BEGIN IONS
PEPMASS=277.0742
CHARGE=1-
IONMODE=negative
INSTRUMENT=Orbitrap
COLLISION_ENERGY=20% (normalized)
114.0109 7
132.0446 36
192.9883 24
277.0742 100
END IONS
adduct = [M-H]-
formula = C14H15ClN2O2
groups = amide; alcohol; benzene ring; aryl chloride
name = 4-chloro-N-[4-(2-hydroxyethyl)phenyl]-1-methyl-1H-pyrrole-2-carboxamide
smiles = Cn1cc(Cl)cc1C(=O)Nc1ccc(CCO)cc1
